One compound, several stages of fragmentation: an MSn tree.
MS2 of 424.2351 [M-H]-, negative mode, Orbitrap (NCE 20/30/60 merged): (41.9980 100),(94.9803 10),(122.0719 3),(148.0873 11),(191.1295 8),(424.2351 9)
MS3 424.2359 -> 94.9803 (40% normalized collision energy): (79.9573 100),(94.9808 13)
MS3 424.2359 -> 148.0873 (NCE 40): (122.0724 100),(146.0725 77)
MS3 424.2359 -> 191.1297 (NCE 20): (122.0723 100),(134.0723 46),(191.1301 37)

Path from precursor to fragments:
C23H30N5O3- -(C15H20N2O3)-> C8H10N3-
C23H30N5O3- -(C13H15NO3)-> C10H15N4-
Q: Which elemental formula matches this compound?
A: C23H31N5O3
Q: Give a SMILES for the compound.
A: COc1ccccc1CC(C)CC(=O)N1CCN(c2nnc(C)c(C)c2C(N)=O)CC1
